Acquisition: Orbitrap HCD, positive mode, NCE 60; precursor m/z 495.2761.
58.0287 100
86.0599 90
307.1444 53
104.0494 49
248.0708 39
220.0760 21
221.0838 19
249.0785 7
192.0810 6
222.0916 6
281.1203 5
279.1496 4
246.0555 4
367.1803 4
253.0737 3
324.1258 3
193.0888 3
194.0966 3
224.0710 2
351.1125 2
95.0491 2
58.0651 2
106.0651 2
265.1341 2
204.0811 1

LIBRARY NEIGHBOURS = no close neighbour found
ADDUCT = [M+H]+
CANDIDATE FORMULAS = C31H34N4O2 (+1.3 ppm), C15H34F4N10O4 (-2.5 ppm), C25H36F2N4O4 (-3.3 ppm); 84 CHNOPSFCl formulas within 5 ppm
FORMULA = C31H34N4O2
RDBE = 17
SMILES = CCN(C)C(=O)c1ccc2c(C(=Nc3ccc(CN4CCCCC4)cc3)c3ccccc3)c(O)[nH]c2c1
